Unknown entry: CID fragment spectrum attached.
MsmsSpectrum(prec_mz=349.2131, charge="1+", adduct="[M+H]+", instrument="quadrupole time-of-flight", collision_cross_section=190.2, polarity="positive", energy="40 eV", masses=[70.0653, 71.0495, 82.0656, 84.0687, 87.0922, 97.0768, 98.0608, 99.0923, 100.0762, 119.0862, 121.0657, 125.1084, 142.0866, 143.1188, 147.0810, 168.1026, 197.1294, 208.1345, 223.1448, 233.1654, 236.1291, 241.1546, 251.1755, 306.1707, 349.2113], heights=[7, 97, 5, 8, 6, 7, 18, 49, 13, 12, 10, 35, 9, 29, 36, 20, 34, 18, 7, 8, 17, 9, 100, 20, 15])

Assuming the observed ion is [M+H]+, M is 349.2131 - 1.0073 = 348.2058 Da.
Note: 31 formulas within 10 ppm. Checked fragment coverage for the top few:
C12H28N8O2S +0.7 ppm, 92%
C19H28N2O4 +2.6 ppm, 100%
C12H25FN8O3 +7.1 ppm, 94%
Fragment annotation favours C19H28N2O4, with a +2.6 ppm error and RDBE of 7.
Annotated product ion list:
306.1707 C17H24NO4+, loss of C2H5N
251.1755 C14H23N2O2+, loss of C5H6O2
197.1294 C10H17N2O2+, loss of C9H12O2
168.1026 C9H14NO2+, loss of C10H15NO2
147.0810 C10H11O+, loss of C9H18N2O3
143.1188 C7H15N2O+, loss of C12H14O3
125.1084 C7H13N2+, loss of C12H16O4
99.0923 C5H11N2+, loss of C14H18O4
71.0495 C4H7O+, loss of C15H22N2O3
Substructures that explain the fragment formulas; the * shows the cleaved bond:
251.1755 *N1CCN(CC(O)COc2ccc(C)cc2)CC1
197.1294 *CN1CCN(C(=O)C2CCCO2)CC1
168.1026 *CCN(CC*)C(=O)C1CCCO1
147.0810 *CC(*)COc1ccc(C)cc1
The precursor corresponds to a C19H28N2O4 species with structure Cc1ccc(OCC(O)CN2CCN(C(=O)C3CCCO3)CC2)cc1.
